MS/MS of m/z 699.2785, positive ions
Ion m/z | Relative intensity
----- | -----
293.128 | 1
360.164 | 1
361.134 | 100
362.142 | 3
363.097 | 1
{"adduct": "[2M+Na]+", "formula": "C17H20F2N2O3", "rdbe": "8", "instrument": "Bruker timsTOF Pro 2", "collision_energy": "40 eV", "ccs": "255.0"}
